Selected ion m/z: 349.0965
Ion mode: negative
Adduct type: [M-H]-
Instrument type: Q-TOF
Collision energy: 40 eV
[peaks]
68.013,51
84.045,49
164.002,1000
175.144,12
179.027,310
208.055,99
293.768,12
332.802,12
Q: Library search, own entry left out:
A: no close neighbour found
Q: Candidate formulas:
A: C16H11FN8O (-0.6 ppm), C17H19ClN2O4 (+1.3 ppm), C15H15FN4O5 (+3.2 ppm), C11H17F2N6O3P (-8.6 ppm); 104 CHNOPSFCl formulas within 10 ppm
Q: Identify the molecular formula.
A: C17H19ClN2O4
Q: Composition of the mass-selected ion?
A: C17H18ClN2O4-
Q: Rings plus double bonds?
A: 9
Q: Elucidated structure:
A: Cc1noc(C)c1N(C)C(=O)CC(C)(C(=O)O)c1ccc(Cl)cc1
